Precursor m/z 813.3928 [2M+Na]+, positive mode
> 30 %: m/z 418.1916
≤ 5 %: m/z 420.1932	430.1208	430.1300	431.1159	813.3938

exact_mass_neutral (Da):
395.2020
Assigned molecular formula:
C20H27F2N3O3
Instrument:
Bruker timsTOF Pro 2
Collision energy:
20 eV
Collision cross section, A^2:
281.9
